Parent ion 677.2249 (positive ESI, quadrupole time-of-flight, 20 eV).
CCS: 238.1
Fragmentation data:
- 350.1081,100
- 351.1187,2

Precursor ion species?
[2M+Na]+
Formula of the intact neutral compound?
C18H15F2N3O
